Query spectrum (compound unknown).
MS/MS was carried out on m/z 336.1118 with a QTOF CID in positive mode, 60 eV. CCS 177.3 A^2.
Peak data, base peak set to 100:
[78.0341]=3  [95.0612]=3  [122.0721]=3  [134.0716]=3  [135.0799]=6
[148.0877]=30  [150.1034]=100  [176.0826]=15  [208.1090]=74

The [M+H]+ assignment implies a neutral mass of 336.1118 - 1.0073 = 335.1045 Da.
With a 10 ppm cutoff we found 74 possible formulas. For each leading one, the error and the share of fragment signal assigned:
C11H15F2N5O5 +1.2 ppm, 100%
C14H17N5O3S -2.0 ppm, 100%
C16H18ClN3O3 +2.5 ppm, 100%
C12H11F2N9O -2.8 ppm, 100%
In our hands C16H18ClN3O3 and C11H15F2N5O5 covered the product ions equally; we went with C16H18ClN3O3 (+2.5 ppm, RDBE 9).
Fragment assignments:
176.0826 C9H10N3O+, loss of C7H9ClO2
150.1034 C8H12N3+, loss of C8H7ClO3
148.0877 C8H10N3+, loss of C8H9ClO3
122.0721 C6H8N3+, loss of C10H11ClO3
Cleaved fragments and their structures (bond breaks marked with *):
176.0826 *C(=O)C1CCc2nnc(C(*)C)n2C1
150.1034 *C1CCc2nnc(C(*)C)n2C1
148.0877 *C1CCc2nnc(C(*)C)n2C1
122.0721 *c1nnc2n1CC(*)CC2
Result: methyl 3-[1-(3-chlorophenoxy)ethyl]-5H,6H,7H,8H-[1,2,4]triazolo[4,3-a]pyridine-6-carboxylate | C16H18ClN3O3 | COC(=O)C1CCc2nnc(C(C)Oc3cccc(Cl)c3)n2C1
